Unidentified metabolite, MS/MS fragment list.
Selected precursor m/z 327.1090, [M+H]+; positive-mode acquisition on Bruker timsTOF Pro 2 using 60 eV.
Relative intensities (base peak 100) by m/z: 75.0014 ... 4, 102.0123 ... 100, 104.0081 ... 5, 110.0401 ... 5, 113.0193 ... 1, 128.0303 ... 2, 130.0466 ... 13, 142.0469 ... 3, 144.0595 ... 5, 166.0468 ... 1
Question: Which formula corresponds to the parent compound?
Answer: C14H16F2N4OS
Question: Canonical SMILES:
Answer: CC(C)n1cnnc1SCCC(=O)Nc1cc(F)cc(F)c1
